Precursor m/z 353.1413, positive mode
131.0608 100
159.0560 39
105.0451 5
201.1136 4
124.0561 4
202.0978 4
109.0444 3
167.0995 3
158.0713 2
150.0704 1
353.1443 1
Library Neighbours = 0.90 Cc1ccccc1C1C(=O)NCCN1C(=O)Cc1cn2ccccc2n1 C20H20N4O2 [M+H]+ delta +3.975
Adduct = [M+H]+
Formula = C19H17FN4O2
Smiles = O=C1NCCN(C(=O)Cc2cn3ccccc3n2)C1c1ccccc1F
Instrument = Bruker timsTOF Pro 2
Collision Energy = 40 eV
Ccs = 183.5
